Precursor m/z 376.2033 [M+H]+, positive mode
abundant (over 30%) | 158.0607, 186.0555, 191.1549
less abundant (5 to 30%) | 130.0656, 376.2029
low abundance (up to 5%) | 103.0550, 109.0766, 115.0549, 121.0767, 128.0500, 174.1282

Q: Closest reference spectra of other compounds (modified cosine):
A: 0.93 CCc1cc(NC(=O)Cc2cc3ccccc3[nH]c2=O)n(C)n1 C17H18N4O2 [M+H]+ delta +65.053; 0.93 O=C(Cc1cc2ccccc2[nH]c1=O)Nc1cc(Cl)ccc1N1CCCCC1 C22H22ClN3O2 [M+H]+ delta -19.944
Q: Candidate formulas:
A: C23H25N3O2 (+3.6 ppm), C20H26F5N (-6.7 ppm), C10H30N7O6P (-9.3 ppm), C17H30ClN3O4 (+9.4 ppm); 59 CHNOPSFCl formulas within 10 ppm
Q: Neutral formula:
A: C23H25N3O2
Q: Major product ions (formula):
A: 191.1549 C12H19N2+; 186.0555 C11H8NO2+; 158.0607 C10H8NO+; 130.0656 C9H8N+
Q: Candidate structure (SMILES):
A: O=C(Cc1cc2ccccc2[nH]c1=O)Nc1cccc(N2CCCCCC2)c1
Q: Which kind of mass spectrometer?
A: Bruker timsTOF Pro 2
Q: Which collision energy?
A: 20/40/60 eV combined
